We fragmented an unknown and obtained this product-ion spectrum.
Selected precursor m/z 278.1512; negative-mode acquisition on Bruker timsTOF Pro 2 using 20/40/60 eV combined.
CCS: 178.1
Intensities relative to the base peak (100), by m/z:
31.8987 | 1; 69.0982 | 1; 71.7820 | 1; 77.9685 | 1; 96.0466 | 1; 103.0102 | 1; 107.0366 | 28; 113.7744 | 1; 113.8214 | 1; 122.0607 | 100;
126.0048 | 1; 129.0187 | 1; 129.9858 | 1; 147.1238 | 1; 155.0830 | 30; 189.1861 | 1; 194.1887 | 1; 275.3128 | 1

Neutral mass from [M-H]-: 278.1512 + 1.0073 = 279.1585 Da.
Even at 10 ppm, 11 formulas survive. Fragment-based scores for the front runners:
C14H21N3O3 +0.7 ppm, 91%
C8H22N7O2P +4.4 ppm, 75%
C12H18FN7 -8.2 ppm, 74%
C12H20F3N3O +9.4 ppm, 75%
Preferred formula C14H21N3O3 -- +0.7 ppm, RDBE 6, strongest fragment support.
Assign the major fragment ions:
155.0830 C7H11N2O2-, loss of C7H9NO
122.0607 C7H8NO-, loss of C7H12N2O2
107.0366 C6H5NO-, loss of C8H15N2O2
Proposed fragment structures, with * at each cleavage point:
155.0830 *C(=O)CN(CC(N)=O)C(C)C
122.0607 *Nc1cccc(OC)c1
107.0366 *Nc1cccc(O*)c1
Candidate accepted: COc1cccc(NC(=O)CN(CC(N)=O)C(C)C)c1, C14H21N3O3.
